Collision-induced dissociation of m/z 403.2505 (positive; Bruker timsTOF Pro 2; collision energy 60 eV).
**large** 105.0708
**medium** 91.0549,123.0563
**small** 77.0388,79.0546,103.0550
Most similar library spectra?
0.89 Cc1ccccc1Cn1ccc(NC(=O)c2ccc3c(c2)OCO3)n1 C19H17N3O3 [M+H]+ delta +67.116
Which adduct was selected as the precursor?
[M+H]+
Neutral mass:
402.2420
Formula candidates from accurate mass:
C19H32F2N4O3 (-2.5 ppm), C25H30N4O (+3.1 ppm), C24H34O5 (+6.5 ppm), C14H32F2N6O5 (+7.5 ppm); 60 CHNOPSFCl formulas within 10 ppm
Which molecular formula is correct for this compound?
C25H30N4O
Elemental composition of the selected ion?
C25H31N4O+
Assigned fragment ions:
123.0563 C6H7N2O+; 105.0708 C8H9+; 91.0549 C7H7+
Determine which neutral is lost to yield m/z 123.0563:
C19H24N2
Do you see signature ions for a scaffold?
91.0549 = benzyl/tropylium; 77.0388 = phenyl
Anyone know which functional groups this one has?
amide, tertiary amine, benzene ring, pyrrolidine, pyrazole
Deduced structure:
Cc1ccc(Cn2nc(C)c(C(=O)NC3CCN(Cc4ccccc4)C3)c2C)cc1
